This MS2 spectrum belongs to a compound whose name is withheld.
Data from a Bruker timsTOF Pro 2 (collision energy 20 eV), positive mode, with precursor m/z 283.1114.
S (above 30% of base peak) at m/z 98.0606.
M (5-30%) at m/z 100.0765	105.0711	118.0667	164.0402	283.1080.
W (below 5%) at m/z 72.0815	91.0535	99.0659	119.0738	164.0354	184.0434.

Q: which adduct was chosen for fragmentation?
[M+H-NH3]+
Determine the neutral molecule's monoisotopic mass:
299.1304
What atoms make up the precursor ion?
C13H19N2O3S+
MS2 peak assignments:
184.0434 C8H10NO2S+; 164.0402 C8H8N2S+; 118.0667 C8H8N+; 105.0711 C8H9+; 100.0765 C5H10NO+; 98.0606 C5H8NO+; 91.0535 C7H7+; 72.0815 C4H10N+
Write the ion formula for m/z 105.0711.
C8H9+
Which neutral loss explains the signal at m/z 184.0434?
C5H9NO
Diagnostic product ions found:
91.0535 = benzyl/tropylium
Formula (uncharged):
C13H21N3O3S
How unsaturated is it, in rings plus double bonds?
5
What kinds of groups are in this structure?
primary amine, sulfonamide, benzene ring, morpholine
Give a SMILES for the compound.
CC1CN(S(=O)(=O)NCC(N)c2ccccc2)CCO1
Identify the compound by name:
N-(2-amino-2-phenylethyl)-2-methylmorpholine-4-sulfonamide
